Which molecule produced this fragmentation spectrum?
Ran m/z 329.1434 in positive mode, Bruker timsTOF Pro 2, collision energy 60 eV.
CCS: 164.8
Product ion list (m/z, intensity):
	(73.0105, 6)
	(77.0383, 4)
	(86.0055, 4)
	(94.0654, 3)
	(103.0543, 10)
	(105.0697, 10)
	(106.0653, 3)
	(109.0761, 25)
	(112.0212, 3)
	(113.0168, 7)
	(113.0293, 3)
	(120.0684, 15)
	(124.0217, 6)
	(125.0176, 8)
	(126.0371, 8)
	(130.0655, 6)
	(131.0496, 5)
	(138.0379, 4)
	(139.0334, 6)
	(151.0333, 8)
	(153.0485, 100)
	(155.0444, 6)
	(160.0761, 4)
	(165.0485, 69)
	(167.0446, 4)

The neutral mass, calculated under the [M+H]+ assumption, is 329.1434 - 1.0073 = 328.1361 Da.
Of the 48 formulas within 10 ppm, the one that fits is C17H20N4OS (+1.0 ppm, RDBE 10).
What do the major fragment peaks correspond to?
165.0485 C8H9N2S+, loss of C9H12N2O
153.0485 C7H9N2S+, loss of C10H12N2O
151.0333 C7H7N2S+, loss of C10H14N2O
105.0697 C8H9+, loss of C9H12N4OS
103.0543 C8H7+, loss of C9H14N4OS
Fragment-to-structure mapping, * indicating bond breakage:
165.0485 *Cc1c(C)nc2sc(C)cn12
153.0485 *c1c(C)nc2sc(C)cn12
151.0333 *c1c(C)nc2sc(C)cn12
105.0697 *CCc1cccc(*)c1
The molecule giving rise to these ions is c1(C)nc2sc(C)cn2c1CNCCc1cccc(C(N)=O)c1 (C17H20N4OS).
